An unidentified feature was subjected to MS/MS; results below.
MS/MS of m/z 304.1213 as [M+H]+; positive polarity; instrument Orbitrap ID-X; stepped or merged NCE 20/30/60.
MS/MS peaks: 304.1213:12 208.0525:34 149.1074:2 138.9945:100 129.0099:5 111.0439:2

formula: C16H18ClN3O
groups: amide; benzene ring; pyrrolidine; pyrazole; aryl chloride
smiles: Cc1n[nH]c(C)c1C1CCCN1C(=O)c1ccccc1Cl
name: 4-[1-(2-chlorobenzoyl)pyrrolidin-2-yl]-3,5-dimethyl-1H-pyrazole
